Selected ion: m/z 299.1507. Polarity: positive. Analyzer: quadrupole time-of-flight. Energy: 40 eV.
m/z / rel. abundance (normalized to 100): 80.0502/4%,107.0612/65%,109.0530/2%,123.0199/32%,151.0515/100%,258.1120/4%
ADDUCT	[M+H]+
PRECURSOR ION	C16H19N4O2+
FORMULA	C16H18N4O2
GROUPS	amide; pyridine; pyrazole
SMILES	c1nn2c(c1C(=O)NC(CC=C)c1ccncc1)OCCC2
NAME	N-[1-(pyridin-4-yl)but-3-en-1-yl]-5H,6H,7H-pyrazolo[3,2-b][1,3]oxazine-3-carboxamide
